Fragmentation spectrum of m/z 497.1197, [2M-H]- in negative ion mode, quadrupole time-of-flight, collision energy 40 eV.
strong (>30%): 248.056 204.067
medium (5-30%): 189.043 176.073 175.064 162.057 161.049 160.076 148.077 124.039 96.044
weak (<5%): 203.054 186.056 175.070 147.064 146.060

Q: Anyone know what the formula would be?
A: C12H11NO5
Q: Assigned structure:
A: Cc1occc1C(=O)NCc1ccc(C(=O)O)o1
